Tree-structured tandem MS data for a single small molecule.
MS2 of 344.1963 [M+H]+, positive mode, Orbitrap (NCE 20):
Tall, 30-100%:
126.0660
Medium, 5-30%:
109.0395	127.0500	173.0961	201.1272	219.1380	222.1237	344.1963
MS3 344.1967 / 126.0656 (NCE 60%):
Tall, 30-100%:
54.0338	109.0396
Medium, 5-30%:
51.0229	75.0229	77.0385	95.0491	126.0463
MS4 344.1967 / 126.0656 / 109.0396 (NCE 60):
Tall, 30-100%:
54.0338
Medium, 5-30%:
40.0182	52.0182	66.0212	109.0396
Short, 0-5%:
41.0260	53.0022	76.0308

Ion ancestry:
C19H26N3O3+, minus C14H18O2 gives C5H8N3O+, minus H3N gives C5H5N2O+
{"formula": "C19H25N3O3", "smiles": "O1CCC(CNC(=O)c2ccn(C)n2)(c2ccc(OCC)cc2)CC1"}
